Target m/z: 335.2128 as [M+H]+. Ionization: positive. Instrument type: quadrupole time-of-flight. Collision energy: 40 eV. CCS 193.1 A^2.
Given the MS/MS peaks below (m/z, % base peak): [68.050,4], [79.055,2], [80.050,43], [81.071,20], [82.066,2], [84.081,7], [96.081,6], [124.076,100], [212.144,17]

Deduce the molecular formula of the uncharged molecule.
C22H26N2O
Groups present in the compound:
amide; secondary amine; benzene ring; piperidine; pyrrolidine
Putative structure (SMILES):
O=C(C1CC2CCC1N2)N1CCC(c2cccc3ccccc23)CC1
Title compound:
rac-(1R,2R,4S)-2-[4-(naphthalen-1-yl)piperidine-1-carbonyl]-7-azabicyclo[2.2.1]heptane
